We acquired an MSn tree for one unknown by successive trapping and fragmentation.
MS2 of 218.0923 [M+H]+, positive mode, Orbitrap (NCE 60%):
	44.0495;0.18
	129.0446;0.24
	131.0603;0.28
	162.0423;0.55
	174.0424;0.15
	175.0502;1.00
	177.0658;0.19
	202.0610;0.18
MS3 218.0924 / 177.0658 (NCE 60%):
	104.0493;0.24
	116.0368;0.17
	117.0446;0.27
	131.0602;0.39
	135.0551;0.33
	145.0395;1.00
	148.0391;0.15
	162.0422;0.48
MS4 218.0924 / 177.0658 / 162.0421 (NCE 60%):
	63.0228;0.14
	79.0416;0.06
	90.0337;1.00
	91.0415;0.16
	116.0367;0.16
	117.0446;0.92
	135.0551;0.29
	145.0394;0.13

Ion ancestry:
C11H12N3O2+, minus C2H3N gives C9H9N2O2+, minus CH3 gives C8H6N2O2+
Which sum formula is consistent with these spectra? C11H11N3O2
Output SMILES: CN(C)c1ncnc2cc(C(=O)O)ccc12
